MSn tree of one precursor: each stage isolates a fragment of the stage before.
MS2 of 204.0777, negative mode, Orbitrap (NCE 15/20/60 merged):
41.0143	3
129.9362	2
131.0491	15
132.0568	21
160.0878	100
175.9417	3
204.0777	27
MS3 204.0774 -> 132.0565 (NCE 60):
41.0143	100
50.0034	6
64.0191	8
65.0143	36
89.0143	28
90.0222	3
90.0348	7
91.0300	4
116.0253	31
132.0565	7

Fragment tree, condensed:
C10H10N3O2- -(C3H4O2)-> C7H6N3-
ADDUCT	[M-H]-
FORMULA	C10H11N3O2
SMILES	CCn1ncc2cc(C(=O)O)c(C)nc21
